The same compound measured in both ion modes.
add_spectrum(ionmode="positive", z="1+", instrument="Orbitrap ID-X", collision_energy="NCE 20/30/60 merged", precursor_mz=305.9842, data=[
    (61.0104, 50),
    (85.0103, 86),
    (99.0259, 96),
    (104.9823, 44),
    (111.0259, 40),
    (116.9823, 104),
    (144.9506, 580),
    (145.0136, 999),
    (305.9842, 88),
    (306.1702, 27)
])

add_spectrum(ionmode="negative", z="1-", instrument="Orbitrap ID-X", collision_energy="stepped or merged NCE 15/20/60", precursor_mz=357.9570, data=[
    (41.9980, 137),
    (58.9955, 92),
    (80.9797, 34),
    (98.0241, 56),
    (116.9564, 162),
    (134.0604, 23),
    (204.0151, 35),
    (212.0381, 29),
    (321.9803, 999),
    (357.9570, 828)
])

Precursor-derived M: 322.9875 from 305.9842 as [M+H-H2O]+; 322.9876 from 357.9570 as [M+Cl]-.
FORMULA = C11H14ClNO2S3
FRAGMENTS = from the [M+H-H2O]+ precursor, 145.0136 C6H9S2+; 144.9506 C5H2ClOS+; 116.9823 C4H5S2+; 99.0259 C5H7S+; 85.0103 C4H5S+
SMILES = O=C(NCC1(O)CSCCSC1)c1ccc(Cl)s1
